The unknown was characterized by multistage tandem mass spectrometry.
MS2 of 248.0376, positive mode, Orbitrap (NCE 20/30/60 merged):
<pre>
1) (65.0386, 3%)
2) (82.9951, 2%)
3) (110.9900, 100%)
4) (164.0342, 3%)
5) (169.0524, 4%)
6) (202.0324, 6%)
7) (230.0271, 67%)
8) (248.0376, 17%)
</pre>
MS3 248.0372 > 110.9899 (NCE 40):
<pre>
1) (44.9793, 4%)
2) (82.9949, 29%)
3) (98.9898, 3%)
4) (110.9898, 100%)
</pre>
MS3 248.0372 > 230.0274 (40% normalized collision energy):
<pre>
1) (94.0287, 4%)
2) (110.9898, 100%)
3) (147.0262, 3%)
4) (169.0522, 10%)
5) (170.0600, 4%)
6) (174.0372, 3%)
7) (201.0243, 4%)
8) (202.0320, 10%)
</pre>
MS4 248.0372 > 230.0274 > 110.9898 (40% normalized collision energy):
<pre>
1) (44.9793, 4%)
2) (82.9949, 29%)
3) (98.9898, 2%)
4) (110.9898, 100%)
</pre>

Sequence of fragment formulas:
C12H10NO3S+ -(C7H7NO2)-> C5H3OS+
C12H10NO3S+ -(H2O)-> C12H8NO2S+ -(C7H5NO)-> C5H3OS+
Adduct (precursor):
[M+H]+
Based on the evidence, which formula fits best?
C12H9NO3S
Q: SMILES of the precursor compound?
O=C(O)c1cccc(NC(=O)c2cccs2)c1
